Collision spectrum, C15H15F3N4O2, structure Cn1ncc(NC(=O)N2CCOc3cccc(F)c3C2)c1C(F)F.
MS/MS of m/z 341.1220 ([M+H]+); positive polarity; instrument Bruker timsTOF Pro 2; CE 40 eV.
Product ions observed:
m/z 151.056; 100 / 177.078; 66 / 123.061; 51 / 154.042; 49 (C6H5FN3O+) / 197.084; 34 (C8H10FN4O+) / 149.046; 23 (C6H5N4O+) / 174.047; 22 (C6H6F2N3O+) / 125.040; 17 (C7H6FO+) / 194.061; 15 (C10H9FNO2+) / 121.051; 7 (C5H5N4+) / 150.068; 4 / 168.082; 4 (C9H11FNO+)
